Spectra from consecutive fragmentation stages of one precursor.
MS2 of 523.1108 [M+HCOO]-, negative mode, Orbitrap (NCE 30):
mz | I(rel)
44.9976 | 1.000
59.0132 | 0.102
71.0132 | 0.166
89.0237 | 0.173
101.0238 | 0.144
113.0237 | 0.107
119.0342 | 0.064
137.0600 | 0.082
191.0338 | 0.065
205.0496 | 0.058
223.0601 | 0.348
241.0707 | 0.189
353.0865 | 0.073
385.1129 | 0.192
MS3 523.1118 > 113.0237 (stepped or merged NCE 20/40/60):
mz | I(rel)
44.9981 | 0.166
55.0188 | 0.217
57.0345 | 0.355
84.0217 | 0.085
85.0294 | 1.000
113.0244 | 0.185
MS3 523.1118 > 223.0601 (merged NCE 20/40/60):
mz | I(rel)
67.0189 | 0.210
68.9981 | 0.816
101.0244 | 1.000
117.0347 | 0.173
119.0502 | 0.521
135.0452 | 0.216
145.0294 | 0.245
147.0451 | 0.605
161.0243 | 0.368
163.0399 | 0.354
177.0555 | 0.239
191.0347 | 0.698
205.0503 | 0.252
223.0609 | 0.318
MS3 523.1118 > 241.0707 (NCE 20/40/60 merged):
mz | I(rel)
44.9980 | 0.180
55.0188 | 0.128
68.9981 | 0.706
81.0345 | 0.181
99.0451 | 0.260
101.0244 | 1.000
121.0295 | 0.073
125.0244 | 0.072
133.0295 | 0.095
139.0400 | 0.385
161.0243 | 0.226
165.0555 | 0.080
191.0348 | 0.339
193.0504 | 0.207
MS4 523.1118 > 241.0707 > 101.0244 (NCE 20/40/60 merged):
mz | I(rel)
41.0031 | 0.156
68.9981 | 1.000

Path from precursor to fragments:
C20H27O14S- -(C15H22O11S)-> C5H5O3-
C20H27O14S- -(C9H16O9S)-> C11H11O5-
C20H27O14S- -(C9H14O8S)-> C11H13O6- -(C7H8O3)-> C4H5O3-
Question: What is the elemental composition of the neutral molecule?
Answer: C19H26O12S
Question: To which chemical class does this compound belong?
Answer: Lipids and lipid-like molecules > Prenol lipids
Question: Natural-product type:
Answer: Terpenoids > Monoterpenoids > Iridoids monoterpenoids
Question: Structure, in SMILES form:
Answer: C1=C(COC(=O)SC)C2C(OC3OC(CO)C(O)C(O)C3O)OC=C(C(=O)OC)C2C1O
Question: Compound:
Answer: Paederosidic acid methyl ester
